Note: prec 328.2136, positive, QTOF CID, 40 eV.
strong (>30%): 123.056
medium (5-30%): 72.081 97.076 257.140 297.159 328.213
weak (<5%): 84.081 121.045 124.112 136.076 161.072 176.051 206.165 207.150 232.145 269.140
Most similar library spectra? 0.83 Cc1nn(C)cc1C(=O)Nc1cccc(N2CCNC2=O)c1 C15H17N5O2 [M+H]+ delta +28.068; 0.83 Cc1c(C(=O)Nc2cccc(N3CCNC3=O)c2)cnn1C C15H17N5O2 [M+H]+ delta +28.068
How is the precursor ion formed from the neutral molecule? [M+H]+
Anyone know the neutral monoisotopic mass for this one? 327.2059
Molecular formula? C18H25N5O
Exercise: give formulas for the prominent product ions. 257.140 C14H17N4O+, 123.056 C6H7N2O+, 97.076 C5H9N2+
Groups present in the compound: amide, tertiary amine, aniline nitrogen, benzene ring, piperazine, pyrazole
Compound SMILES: CCN1CCN(c2cccc(NC(=O)c3cnn(C)c3C)c2)CC1
